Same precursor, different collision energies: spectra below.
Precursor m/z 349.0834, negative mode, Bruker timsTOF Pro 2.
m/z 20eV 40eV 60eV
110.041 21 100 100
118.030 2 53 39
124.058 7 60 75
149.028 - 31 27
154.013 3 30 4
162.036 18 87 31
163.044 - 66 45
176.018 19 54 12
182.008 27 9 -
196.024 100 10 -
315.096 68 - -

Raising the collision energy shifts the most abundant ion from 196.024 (C9H7FNOS-) to 110.041 (C6H5FN-).
{"adduct": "[M-H]-", "formula": "C17H16F2N2O2S", "smiles": "Cc1ccc(NC(=O)CSCC(=O)Nc2ccccc2F)cc1F", "name": "N-(3-fluoro-4-methylphenyl)-2-({[(2-fluorophenyl)carbamoyl]methyl}sulfanyl)acetamide"}
